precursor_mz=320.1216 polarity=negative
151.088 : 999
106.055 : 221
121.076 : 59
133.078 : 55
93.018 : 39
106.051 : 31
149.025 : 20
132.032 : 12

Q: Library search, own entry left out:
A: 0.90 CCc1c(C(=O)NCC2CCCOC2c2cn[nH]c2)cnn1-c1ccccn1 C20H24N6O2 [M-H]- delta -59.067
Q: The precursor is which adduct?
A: [M-H]-
Q: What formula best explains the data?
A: C16H17F2N3O2
Q: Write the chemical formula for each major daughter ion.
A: 151.088 C8H11N2O-, 133.078 C8H9N2-, 121.076 C7H9N2-
Q: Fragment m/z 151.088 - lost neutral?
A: C8H5F2NO
Q: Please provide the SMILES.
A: O=C(NCc1cc(F)ccc1F)C1CCCOC1c1cn[nH]c1
Q: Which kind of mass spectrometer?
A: Bruker timsTOF Pro 2
Q: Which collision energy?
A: 40 eV
Q: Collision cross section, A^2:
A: 174.0
